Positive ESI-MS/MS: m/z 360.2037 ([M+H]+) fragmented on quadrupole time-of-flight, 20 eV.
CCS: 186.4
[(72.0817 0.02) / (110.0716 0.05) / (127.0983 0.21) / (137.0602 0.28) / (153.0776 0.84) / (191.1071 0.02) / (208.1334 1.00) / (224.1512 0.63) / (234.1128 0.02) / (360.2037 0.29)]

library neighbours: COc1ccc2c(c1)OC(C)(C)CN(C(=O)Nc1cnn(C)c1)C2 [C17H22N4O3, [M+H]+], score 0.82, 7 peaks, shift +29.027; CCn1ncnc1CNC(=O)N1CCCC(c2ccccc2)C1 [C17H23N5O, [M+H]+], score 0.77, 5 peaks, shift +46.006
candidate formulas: C18H25N5O3 (+1.9 ppm), C12H27F2N5O5 (-4.5 ppm), C13H25F4N5O2 (+5.5 ppm), C16H24F3N5O (+8.7 ppm); 39 CHNOPSFCl formulas within 10 ppm
formula: C18H25N5O3
smiles: CCn1ncnc1CNC(=O)N1Cc2ccc(OC)cc2OC(C)(C)C1
